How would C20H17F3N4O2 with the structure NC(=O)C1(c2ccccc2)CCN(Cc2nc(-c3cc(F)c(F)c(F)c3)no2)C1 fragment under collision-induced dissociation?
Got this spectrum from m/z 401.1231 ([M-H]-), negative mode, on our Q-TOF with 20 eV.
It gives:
mz: 200.0170,212.0203,227.0393,358.1206,401.1252
int: 83,1000,82,75,834
